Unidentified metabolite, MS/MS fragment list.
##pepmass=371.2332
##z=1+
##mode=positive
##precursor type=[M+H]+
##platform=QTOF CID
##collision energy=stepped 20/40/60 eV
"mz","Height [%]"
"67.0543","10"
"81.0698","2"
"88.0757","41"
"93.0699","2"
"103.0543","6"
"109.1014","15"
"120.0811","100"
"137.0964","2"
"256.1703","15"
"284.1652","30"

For [M+H]+ the neutral molecule weighs 371.2332 - 1.0073 = 370.2259.
42 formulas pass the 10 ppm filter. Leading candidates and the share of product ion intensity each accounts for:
C22H30N2O3 +0.8 ppm, 100%
C15H30N8OS -1.1 ppm, 93%
C16H31N6O2P +3.5 ppm, 100%
C15H27FN8O2 +4.9 ppm, 100%
Fragment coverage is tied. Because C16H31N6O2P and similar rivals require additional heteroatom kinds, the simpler C22H30N2O3 is chosen (+0.8 ppm; RDBE 9).
Peak-by-peak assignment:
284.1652 C18H22NO2+, loss of morpholine (C4H9NO)
256.1703 C17H22NO+, loss of C5H9NO2
120.0811 C8H10N+, loss of C14H21NO3; phenylalanine immonium
109.1014 C8H13+, loss of C14H18N2O3
88.0757 C4H10NO+, loss of C18H21NO2
Structure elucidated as O=C(NC(Cc1ccccc1)C(=O)N1CCOCC1)C1CCC2CC2CC1; its formula is C22H30N2O3.
